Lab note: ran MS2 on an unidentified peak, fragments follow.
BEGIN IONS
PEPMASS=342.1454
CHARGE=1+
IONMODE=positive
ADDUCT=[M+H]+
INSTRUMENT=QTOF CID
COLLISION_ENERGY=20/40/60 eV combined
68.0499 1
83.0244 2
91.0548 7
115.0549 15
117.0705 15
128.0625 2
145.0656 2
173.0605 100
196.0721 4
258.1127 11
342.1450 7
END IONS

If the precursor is [M+H]+, then M = 342.1454 - 1.0073 = 341.1381 Da.
Within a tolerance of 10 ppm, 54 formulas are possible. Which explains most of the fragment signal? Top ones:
C18H19N3O4 +1.7 ppm, 100%
C13H20ClN7O2 +4.2 ppm, 100%
C12H20N7O3P +4.7 ppm, 100%
Coverage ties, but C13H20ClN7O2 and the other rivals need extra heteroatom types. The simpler C18H19N3O4 is right (+1.7 ppm; RDBE 11).
Product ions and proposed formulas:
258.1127 C15H16NO3+, loss of C3H4N2O
196.0721 C8H10N3O3+, loss of C10H10O
173.0605 C11H9O2+, loss of C7H11N3O2
117.0705 C9H9+, loss of C9H11N3O4
115.0549 C9H7+, loss of C9H13N3O4
Taken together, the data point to Cc1noc(C2CC(O)CN2C(=O)c2oc3c(C)cccc3c2C)n1 (C18H19N3O4).
